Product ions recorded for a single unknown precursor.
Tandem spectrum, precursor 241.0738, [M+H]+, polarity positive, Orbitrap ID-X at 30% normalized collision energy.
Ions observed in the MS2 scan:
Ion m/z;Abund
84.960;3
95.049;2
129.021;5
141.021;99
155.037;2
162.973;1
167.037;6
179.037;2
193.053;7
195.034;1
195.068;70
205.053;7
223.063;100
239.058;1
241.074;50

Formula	C11H13ClN2O2
Smiles	O=C(O)C1CCN(c2ccc(Cl)cn2)CC1
Name	1-(5-chloropyridin-2-yl)piperidine-4-carboxylic acid
